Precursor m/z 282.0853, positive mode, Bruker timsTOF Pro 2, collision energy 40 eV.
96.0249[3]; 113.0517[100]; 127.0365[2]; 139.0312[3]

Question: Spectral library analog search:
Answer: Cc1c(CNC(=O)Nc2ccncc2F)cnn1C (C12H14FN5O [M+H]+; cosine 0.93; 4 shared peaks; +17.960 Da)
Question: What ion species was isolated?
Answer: [M+H]+
Question: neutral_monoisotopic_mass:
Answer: 281.0776
Question: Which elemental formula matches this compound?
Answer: C13H10F3N3O
Question: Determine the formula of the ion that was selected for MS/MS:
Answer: C13H11F3N3O+
Question: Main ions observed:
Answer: 139.0312 C6H4FN2O+; 96.0249 C5H3FN+
Question: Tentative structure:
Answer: O=C(NCc1cc(F)ccc1F)Nc1ccncc1F
